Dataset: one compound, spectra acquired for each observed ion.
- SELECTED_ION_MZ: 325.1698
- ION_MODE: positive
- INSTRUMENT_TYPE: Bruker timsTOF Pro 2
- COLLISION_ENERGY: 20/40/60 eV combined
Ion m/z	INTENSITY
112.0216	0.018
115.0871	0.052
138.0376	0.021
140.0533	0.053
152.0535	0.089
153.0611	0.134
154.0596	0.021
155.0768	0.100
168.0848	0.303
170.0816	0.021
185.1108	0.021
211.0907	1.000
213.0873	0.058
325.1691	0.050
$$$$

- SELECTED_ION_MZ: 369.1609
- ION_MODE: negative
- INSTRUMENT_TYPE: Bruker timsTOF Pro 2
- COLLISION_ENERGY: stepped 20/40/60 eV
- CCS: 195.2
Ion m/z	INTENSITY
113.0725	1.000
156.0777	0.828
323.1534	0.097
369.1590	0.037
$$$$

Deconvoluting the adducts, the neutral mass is 324.1625 from 325.1698 as [M+H]+; 324.1627 from 369.1609 as [M+HCOO]-.
Q: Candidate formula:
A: C15H24N4O2S
Q: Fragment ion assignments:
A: from the [M+HCOO]- precursor, 323.1534 C15H23N4O2S-, 156.0777 C6H10N3O2-, 113.0725 C5H9N2O-
Q: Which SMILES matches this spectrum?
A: CC(C)(C)c1csc(CCNC(=O)NCC(=O)NC2CC2)n1
Q: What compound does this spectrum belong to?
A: 2-({[2-(4-tert-butyl-1,3-thiazol-2-yl)ethyl]carbamoyl}amino)-N-cyclopropylacetamide
